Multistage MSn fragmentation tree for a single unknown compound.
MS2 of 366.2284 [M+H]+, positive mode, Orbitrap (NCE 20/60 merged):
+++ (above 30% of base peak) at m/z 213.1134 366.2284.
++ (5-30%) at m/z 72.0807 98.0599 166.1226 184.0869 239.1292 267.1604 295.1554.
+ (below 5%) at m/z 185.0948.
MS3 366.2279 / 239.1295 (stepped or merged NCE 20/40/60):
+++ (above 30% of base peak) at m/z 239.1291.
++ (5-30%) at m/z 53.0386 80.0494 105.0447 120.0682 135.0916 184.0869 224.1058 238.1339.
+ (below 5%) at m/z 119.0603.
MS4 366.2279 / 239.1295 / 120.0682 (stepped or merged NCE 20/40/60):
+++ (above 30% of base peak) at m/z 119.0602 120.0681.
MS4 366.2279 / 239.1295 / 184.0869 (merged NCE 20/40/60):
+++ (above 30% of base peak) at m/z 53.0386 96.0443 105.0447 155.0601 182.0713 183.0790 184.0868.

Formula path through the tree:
C21H28N5O+, minus C7H13NO gives C14H15N4+, minus C7H7N2 gives C7H8N2+
C21H28N5O+, minus C7H13NO gives C14H15N4+, minus C3H5N gives C11H10N3+
Empirical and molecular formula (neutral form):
C21H27N5O
Translate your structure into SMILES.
C(C)c1cc(N2CCC(C(=O)N3CCCC3)CC2)nc(-c2ccccn2)n1
